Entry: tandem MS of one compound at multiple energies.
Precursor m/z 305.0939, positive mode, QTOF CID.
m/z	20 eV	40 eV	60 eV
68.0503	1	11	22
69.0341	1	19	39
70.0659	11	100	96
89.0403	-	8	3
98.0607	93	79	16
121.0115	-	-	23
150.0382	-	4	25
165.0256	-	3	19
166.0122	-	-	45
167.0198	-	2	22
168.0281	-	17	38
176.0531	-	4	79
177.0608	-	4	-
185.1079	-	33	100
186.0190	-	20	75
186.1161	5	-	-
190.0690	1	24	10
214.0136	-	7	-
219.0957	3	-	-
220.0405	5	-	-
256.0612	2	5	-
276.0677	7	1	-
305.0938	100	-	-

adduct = [M+H]+
formula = C13H15F3N2OS
name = N-{4-methyl-2-[(trifluoromethyl)sulfanyl]phenyl}pyrrolidine-3-carboxamide
smiles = Cc1ccc(NC(=O)C2CCNC2)c(SC(F)(F)F)c1
